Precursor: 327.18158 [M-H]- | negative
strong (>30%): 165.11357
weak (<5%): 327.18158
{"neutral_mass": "328.1899", "formula": "C18H24N4O2", "groups": "amide; methoxy; benzene ring; piperidine", "smiles": "n1c(C2CCCN(C(=O)CCc3ccc(OC)cc3)C2)n[nH]c1C", "name": "3-(4-METHOXYPHENYL)-1-[3-(5-METHYL-4H-1,2,4-TRIAZOL-3-YL)PIPERIDIN-1-YL]PROPAN-1-ONE", "instrument": "Orbitrap ID-X", "collision_energy": "30% (normalized)"}
